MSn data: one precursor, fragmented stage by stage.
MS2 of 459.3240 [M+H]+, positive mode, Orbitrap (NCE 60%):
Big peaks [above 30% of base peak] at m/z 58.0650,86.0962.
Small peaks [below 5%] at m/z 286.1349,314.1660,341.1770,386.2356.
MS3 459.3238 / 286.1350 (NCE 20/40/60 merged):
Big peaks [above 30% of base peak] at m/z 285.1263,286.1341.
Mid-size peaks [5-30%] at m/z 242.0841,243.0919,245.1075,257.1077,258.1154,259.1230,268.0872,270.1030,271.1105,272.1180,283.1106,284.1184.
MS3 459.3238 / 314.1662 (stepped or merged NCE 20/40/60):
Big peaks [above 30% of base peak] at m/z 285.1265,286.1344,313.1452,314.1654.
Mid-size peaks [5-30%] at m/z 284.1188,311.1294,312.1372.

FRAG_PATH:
C28H39N6+, minus C9H23N3 gives C19H16N3+
C28H39N6+, minus C7H19N3 gives C21H20N3+
{"formula": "C28H38N6", "smiles": "Cc1cc(NCCCN(C)C)c2ccc3c(ccc4c(NCCCN(C)C)cc(C)nc43)c2n1"}
